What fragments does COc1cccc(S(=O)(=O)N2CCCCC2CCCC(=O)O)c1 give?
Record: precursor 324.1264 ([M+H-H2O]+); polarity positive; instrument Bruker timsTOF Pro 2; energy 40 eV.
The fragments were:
- over 30%: 77.0388 / 107.0495
- 5 to 30%: 79.0544 / 92.0259 / 152.1074
- up to 5%: 124.1123
